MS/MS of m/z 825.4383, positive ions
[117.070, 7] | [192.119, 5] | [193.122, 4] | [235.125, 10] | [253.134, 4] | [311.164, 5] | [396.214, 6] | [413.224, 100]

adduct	[2M+H]+
neutral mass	412.2162
formula	C24H29FN2O3
smiles	O=C(NC1CCOC(c2ccccc2)C1)N1CCC(O)(Cc2ccc(F)cc2)CC1
instrument	Bruker timsTOF Pro 2
collision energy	stepped 20/40/60 eV
ccs	276.9
